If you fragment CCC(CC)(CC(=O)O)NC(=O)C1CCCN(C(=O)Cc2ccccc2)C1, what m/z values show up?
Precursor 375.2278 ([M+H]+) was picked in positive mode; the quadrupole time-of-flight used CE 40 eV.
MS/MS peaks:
[83.086 -> 32 [C6H11+] / 84.081 -> 381 [C5H10N+] / 86.097 -> 23 [C5H12N+] / 91.055 -> 256 [C7H7+] / 111.081 -> 66 [C7H11O+] / 111.092 -> 224 [C6H11N2+] / 112.076 -> 1000 [C6H10NO+] / 129.103 -> 135 [C6H13N2O+] / 130.087 -> 25 [C6H12NO2+] / 202.123 -> 185 [C13H16NO+] / 229.134 -> 823 [C14H17N2O+] / 230.127 -> 212]
